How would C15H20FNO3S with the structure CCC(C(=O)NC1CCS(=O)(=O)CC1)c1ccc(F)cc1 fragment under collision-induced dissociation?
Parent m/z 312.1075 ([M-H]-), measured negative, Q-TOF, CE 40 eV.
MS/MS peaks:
# +++ [>30%]
121.0453 [C8H6F-]	137.0778 [C9H10F-]
# ++ [5-30%]
101.0407	63.9626 [O2S-]	135.0614 [C9H8F-]
# + [<5%]
115.0553 [C9H7-]	135.0637	64.9716 [HO2S-]	95.0337
